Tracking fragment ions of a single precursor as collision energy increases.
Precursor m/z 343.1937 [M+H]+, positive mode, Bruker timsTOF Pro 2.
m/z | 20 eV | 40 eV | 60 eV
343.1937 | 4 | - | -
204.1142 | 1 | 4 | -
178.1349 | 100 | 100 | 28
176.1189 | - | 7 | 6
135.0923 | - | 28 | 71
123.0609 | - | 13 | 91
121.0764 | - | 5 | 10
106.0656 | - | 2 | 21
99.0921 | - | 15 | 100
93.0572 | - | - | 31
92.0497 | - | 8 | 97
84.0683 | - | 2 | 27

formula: C19H23FN4O
smiles: Cc1cc(CNC(=O)N2CCN(Cc3ccccn3)CC2)ccc1F
